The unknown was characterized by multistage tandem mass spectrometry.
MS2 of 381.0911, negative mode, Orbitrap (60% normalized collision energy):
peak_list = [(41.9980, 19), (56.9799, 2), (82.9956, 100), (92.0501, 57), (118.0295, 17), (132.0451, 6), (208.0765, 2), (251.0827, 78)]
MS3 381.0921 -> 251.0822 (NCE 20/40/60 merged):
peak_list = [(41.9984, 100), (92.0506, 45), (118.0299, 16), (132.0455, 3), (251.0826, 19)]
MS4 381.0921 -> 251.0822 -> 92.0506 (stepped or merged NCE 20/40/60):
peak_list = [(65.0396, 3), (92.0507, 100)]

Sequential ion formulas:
C20H17N2O4S- -(C5H6O2S)-> C15H11N2O2- -(C9H5NO2)-> C6H6N-
{"adduct": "[M+HCOO]-", "formula": "C19H16N2O2S", "name": "N-[3-(3-toluidinocarbonyl)phenyl]-2-thiophenecarboxamide", "smiles": "Cc1cccc(NC(=O)c2cccc(NC(=O)c3cccs3)c2)c1"}
